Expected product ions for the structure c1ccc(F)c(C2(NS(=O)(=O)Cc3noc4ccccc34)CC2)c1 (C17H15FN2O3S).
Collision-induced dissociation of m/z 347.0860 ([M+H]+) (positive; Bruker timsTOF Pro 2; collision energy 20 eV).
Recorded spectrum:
109.045 36 C7H6F+
115.055 73
132.045 36
133.045 37 C9H6F+
135.061 999 C9H8F+
150.072 35 C9H9FN+
151.080 221
164.087 25
213.034 42
238.104 21
266.098 124
283.125 69
347.087 265 C17H16FN2O3S+
Collision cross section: 171.1
